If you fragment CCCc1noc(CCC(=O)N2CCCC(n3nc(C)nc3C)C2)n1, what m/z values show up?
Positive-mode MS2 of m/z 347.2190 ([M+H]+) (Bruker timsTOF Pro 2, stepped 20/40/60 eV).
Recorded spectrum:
(84.081,0.61), (85.077,0.36), (98.072,0.17), (125.035,0.16), (139.087,0.23), (167.082,0.26), (250.156,0.23), (347.220,1.00)
Ion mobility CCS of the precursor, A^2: 175.9
